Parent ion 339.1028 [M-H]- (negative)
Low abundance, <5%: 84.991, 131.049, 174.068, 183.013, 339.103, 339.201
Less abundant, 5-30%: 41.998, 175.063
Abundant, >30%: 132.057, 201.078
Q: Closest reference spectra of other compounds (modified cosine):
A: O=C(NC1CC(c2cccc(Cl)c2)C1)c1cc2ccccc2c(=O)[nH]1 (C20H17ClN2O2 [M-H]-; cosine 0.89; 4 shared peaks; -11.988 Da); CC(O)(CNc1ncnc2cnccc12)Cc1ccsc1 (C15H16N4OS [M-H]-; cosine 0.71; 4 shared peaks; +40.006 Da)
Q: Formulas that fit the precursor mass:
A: C12H22Cl2F4N2 (+1.4 ppm), C10H15F3N6O4 (-1.8 ppm), C18H17ClN4O (+2.9 ppm); 42 CHNOPSFCl formulas within 5 ppm
Q: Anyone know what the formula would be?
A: C18H17ClN4O
Q: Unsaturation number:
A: 12
Q: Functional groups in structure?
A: amide; benzene ring; pyridine; imidazole; aryl chloride
Q: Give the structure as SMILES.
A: Cc1nc2nccc(C(=O)NC3CC(c4ccc(Cl)cc4)C3)c2[nH]1
Q: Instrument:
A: Orbitrap ID-X
Q: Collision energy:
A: 45% (normalized)
